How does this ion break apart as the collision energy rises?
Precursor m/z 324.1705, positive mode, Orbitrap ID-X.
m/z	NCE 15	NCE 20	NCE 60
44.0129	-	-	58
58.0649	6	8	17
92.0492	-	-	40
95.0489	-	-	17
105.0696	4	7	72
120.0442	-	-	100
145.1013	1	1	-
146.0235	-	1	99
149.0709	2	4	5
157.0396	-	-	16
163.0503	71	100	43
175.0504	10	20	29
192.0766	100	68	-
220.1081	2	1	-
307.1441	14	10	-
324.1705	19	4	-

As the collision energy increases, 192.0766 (C9H10N3O2+) gives way to 120.0442 (C7H6NO+) as the dominant ion.
{"adduct": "[M+H]+", "formula": "C19H21N3O2", "smiles": "CC1(C)CN(C(=O)Nc2cccc(C(N)=O)c2)C1c1ccccc1"}
